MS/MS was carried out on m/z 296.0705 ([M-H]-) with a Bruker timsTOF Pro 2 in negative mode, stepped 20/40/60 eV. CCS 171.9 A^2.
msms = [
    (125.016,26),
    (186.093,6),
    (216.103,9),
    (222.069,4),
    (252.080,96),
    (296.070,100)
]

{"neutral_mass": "297.0768", "candidate_formulas": "C14H16ClNO4 (+3.3 ppm), C12H12FN3O5 (+5.6 ppm), C8H17ClN5O3P (+6.8 ppm), C9H16ClF4NO3 (+7.7 ppm); 45 CHNOPSFCl formulas within 10 ppm", "formula": "C14H16ClNO4", "fragments": "252.080 C13H15ClNO2-; 222.069 C12H13ClNO-; 216.103 C13H14NO2-; 186.093 C12H12NO-; 125.016 C7H6Cl-", "groups": "carboxylic acid; amide; benzene ring; aryl chloride", "smiles": "Cc1cc(C(=O)NC2(C(=O)O)CCOCC2)ccc1Cl", "name": "4-(4-chloro-3-methylbenzamido)oxane-4-carboxylic acid"}
